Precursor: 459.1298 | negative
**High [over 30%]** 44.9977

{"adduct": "[M+HCOO]-", "formula": "C22H22O8", "precursor_ion": "C23H23O10-", "groups": "lactone; alcohol; methoxy; benzene ring", "smiles": "COc1cc(C2c3cc4c(cc3C(O)C3COC(=O)C23)OCO4)cc(OC)c1OC", "name": "podophyllotoxin", "reported_from": "Sinopodophyllum hexandrum, Podophyllum peltatum, Dysosma pleiantha, Linum flavum and others", "instrument": "Orbitrap ID-X", "collision_energy": "NCE 60"}
